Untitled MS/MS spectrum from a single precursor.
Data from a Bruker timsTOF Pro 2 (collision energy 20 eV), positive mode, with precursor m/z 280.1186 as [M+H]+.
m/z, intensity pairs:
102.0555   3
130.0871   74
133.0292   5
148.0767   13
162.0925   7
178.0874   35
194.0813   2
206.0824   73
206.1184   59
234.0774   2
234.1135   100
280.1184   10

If [M+H]+ is correct, the neutral compound is 280.1186 - 1.0073 = 279.1113 Da.
19 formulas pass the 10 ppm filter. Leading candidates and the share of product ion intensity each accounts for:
C14H17NO5 +2.3 ppm, 99%
C9H18ClN5O3 +5.4 ppm, 95%
C8H18N5O4P +6.0 ppm, 99%
Candidate C14H17NO5 preferred (+2.3 ppm, RDBE 7); candidates such as C8H18N5O4P achieve the same coverage only with more heteroatom kinds.
How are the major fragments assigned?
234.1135 C13H16NO3+, loss of formic acid (or H2O + CO) (CH2O2)
206.1184 C12H16NO2+, loss of C2H2O3
206.0824 C11H12NO3+, loss of C3H6O2
178.0874 C10H12NO2+, loss of C4H6O3
162.0925 C10H12NO+, loss of C4H6O4
148.0767 C9H10NO+, loss of C5H8O4
130.0871 C6H12NO2+, loss of C8H6O3
Product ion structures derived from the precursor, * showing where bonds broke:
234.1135 *C1c2ccccc2OCCN1C(=O)COCC
206.0824 *OCC(=O)N1CCOc2ccccc2C1*
148.0767 *C1c2ccccc2OCCN1*
130.0871 *CCN(*)C(=O)COCC
The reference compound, CCOCC(=O)N1CCOc2ccccc2C1C(=O)O, has the formula C14H17NO5.
